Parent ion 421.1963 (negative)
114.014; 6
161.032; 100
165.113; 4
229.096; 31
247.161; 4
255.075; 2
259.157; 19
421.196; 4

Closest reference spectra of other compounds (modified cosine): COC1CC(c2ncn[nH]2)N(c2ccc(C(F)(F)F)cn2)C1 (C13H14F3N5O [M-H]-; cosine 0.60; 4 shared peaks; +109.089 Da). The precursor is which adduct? [M-H]-. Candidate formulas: C20H25F3N6O (-1.5 ppm), C30H27FO (-2.4 ppm), C19H32F2N2O4S (-3.6 ppm); 121 CHNOPSFCl formulas within 10 ppm. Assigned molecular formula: C20H25F3N6O. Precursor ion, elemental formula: C20H24F3N6O-. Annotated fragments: 259.157 C14H19N4O-; 229.096 C11H12F3N2-; 165.113 C8H13N4-; 161.032 C6H4F3N2-. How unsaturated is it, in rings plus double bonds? 10. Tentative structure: O=C(NCc1nnc2n1CCCCC2)C1CCN(c2ccc(C(F)(F)F)cn2)CC1. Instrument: Bruker timsTOF Pro 2. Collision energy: 40 eV. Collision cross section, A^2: 206.0.
